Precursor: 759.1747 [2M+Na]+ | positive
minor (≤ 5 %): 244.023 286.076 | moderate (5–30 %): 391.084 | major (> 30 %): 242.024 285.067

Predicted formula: C16H15F3N4OS
Precursor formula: C32H30F6N8NaO2S2+
Double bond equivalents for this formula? 10
What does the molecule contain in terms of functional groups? tertiary amine; benzene ring; thiazole; trifluoromethyl
Deduced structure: c1(CN(C)Cc2csc(-c3ccc(C(F)(F)F)cc3)n2)noc(C)n1
Assigned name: methyl[(5-methyl-1,2,4-oxadiazol-3-yl)methyl]({2-[4-(trifluoromethyl)phenyl]-1,3-thiazol-4-yl}methyl)amine
Instrument: Bruker timsTOF Pro 2
Collision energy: 60 eV
Collision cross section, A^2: 244.5
